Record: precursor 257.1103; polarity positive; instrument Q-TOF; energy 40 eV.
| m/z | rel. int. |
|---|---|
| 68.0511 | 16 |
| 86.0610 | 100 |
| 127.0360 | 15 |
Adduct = [M+H]+
Neutral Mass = 256.1023
Formula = C12H14F2N2O2
Groups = amide; alcohol; secondary amine; benzene ring; pyrrolidine; aryl fluoride
Smiles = C1(C(=O)NCc2cc(F)cc(F)c2)CC(O)CN1
